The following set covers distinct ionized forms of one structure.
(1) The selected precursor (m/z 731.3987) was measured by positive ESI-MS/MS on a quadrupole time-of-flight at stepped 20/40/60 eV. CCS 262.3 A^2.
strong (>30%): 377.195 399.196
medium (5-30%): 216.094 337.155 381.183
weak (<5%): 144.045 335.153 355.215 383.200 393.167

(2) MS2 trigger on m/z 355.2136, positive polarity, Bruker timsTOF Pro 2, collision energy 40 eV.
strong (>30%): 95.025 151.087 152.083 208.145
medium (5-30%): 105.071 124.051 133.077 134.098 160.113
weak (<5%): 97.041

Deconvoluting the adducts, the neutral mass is 354.2047 from 731.3987 as [2M+Na]+; 354.2063 from 355.2136 as [M+H]+.
{"formula": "C20H26N4O2", "fragments": "from the [M+H]+ precursor, 208.145 C11H18N3O+, 152.083 C7H10N3O+, 151.087 C8H11N2O+, 124.051 C5H6N3O+, 95.025 C4H3N2O+", "smiles": "CC(C)Cn1nccc1C(=O)N1CCCNC(=O)C1Cc1ccccc1"}
